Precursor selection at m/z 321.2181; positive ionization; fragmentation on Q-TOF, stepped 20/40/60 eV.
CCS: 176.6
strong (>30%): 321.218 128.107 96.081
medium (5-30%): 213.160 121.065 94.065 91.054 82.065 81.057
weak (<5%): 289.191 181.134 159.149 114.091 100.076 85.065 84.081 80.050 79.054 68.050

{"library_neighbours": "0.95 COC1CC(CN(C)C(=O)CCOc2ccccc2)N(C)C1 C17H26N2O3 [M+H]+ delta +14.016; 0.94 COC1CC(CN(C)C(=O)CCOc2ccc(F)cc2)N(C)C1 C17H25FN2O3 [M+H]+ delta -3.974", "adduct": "[M+H]+", "formula": "C18H28N2O3", "precursor_ion": "C18H29N2O3+", "fragments": "213.160 C11H21N2O2+, 128.107 C7H14NO+, 96.081 C6H10N+", "groups": "amide; methoxy; tertiary amine; benzene ring; pyrrolidine", "name": "N-{[(2S,4S)-4-methoxy-1-methylpyrrolidin-2-yl]methyl}-N-methyl-3-(3-methylphenoxy)propanamide", "smiles": "COC1CC(CN(C)C(=O)CCOc2cccc(C)c2)N(C)C1"}
